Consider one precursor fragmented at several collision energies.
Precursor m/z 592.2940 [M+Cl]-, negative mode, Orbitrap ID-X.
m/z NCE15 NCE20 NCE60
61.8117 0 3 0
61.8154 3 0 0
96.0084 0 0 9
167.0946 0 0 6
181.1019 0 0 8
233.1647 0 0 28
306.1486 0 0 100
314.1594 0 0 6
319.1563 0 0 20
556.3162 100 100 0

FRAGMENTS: 556.3162 C34H42N3O4-
FORMULA: C34H43N3O4
SMILES: Cc1cc(CCCC(CC(=O)NO)C(=O)NC(C(=O)NC(C)c2ccccc2)C(C)(C)C)ccc1-c1ccccc1
